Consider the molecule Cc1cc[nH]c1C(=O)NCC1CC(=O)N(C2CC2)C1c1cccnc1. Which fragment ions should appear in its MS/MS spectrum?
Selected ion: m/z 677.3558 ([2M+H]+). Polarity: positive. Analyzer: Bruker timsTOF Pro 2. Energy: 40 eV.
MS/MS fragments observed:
|mass/charge|norm. int.|annotation|
|:---|:---|:---|
|82.0656|2|C5H8N+|
|108.0454|19|C6H6NO+|
|203.1160|4|C12H15N2O+|
|232.1455|39|C13H18N3O+|
|258.1241|4|C14H16N3O2+|
|339.1816|100|C19H23N4O2+|
